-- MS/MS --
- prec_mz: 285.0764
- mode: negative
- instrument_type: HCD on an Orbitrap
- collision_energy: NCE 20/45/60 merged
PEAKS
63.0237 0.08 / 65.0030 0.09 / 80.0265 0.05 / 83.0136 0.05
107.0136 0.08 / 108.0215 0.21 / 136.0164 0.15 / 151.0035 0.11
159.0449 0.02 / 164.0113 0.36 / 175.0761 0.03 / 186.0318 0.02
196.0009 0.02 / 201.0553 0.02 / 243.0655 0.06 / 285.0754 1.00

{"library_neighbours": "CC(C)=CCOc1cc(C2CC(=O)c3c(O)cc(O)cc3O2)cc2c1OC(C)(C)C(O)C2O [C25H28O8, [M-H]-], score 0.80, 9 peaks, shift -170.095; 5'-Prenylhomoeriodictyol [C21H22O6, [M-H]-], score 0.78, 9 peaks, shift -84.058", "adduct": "[M-H]-", "formula": "C16H14O5", "rdbe": "10", "smiles": "COc1ccc(C2CC(=O)c3c(O)cc(O)cc3O2)cc1", "name": "Isosakuranetin"}
